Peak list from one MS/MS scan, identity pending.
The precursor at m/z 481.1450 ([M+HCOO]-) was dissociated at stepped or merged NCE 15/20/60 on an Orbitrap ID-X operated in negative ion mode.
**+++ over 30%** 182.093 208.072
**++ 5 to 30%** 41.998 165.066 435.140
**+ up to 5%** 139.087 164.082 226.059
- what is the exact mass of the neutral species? 436.1471
- Give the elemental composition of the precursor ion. C20H20F3N6O5-
- MS2 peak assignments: 435.140 C19H18F3N6O3-, 208.072 C9H10N3O3-, 182.093 C8H12N3O2-, 165.066 C8H9N2O2-, 41.998 CNO-
- Deduce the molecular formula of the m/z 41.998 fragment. CNO-
- Losses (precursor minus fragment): CH2O2 (formic acid from the adduct) to 435.140
- Key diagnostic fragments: 41.998 = cyanate
- So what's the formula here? C19H19F3N6O3
- Sum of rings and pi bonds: 12
- functional_groups: imide, urea, benzene ring, pyrazole, trifluoromethyl
- Identify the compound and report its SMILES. O=C(NCC1CCCC12NC(=O)NC2=O)Nc1ccn(-c2cccc(C(F)(F)F)c2)n1
